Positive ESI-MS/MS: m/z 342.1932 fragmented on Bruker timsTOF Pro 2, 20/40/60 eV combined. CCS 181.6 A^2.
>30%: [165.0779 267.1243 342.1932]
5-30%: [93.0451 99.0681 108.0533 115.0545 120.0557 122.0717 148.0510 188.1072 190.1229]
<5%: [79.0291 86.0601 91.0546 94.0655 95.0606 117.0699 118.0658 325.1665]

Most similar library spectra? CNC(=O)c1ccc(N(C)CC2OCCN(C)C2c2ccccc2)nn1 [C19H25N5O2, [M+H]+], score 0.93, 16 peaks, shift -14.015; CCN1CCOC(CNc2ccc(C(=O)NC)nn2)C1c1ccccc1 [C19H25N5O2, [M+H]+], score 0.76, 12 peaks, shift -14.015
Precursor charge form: [M+H]+
Neutral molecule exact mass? 341.1852
Which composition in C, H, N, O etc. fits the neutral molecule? C18H23N5O2
Molecular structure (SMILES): CN(CC1OCCN(C)C1c1ccccc1)c1ccc(C(N)=O)nn1
Name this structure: 6-[methyl({[(2S,3S)-4-methyl-3-phenylmorpholin-2-yl]methyl})amino]pyridazine-3-carboxamide
